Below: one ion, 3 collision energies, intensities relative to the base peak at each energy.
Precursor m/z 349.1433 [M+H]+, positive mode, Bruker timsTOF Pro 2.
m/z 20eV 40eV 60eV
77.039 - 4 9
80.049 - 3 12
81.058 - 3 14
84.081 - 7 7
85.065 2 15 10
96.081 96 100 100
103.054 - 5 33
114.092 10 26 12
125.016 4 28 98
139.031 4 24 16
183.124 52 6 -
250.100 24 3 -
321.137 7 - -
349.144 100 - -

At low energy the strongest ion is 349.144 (C17H22ClN4O2+), but at high energy 96.081 (C6H10N+) outgrows it.
{"formula": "C17H21ClN4O2", "smiles": "O=C(CCc1ccc(Cl)cc1)N1CCCC(O)(Cn2ccnn2)C1"}
